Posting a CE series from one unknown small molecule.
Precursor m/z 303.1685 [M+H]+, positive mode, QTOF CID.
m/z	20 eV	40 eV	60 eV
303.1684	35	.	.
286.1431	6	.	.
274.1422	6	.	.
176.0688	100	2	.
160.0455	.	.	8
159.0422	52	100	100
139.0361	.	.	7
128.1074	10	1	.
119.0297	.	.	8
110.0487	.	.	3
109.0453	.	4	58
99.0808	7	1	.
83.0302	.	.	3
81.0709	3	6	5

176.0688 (C8H9F3N+) dominates at low energy and 159.0422 (C8H6F3+) at high energy.
- Peak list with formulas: 176.0688 C8H9F3N+; 159.0422 C8H6F3+; 128.1074 C7H14NO+; 109.0453 C7H6F+
- Deduce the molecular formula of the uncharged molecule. C15H21F3N2O
- Proper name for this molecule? 2-(aminomethyl)-4-methyl-N-{[4-(trifluoromethyl)phenyl]methyl}pentanamide
- Can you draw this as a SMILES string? CC(C)CC(CN)C(=O)NCc1ccc(C(F)(F)F)cc1
